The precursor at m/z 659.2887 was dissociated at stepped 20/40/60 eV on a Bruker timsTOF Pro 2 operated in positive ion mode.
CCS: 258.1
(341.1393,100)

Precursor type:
[2M+Na]+
Monoisotopic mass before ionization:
318.1492
What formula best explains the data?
C16H19FN4O2
Determine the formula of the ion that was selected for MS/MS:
C32H38F2N8NaO4+
